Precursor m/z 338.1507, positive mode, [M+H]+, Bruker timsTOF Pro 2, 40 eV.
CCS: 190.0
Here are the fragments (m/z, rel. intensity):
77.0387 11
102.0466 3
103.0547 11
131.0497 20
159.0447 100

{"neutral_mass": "337.1426", "diagnostic_ions": "77.0387 = phenyl", "formula": "C19H19N3O3", "rdbe": "12", "groups": "amide, alcohol, benzene ring, pyrrolidine, alkyne", "smiles": "Cc1nnc(C23CCC2CCN3C(=O)c2cccc(C#CCO)c2)o1"}
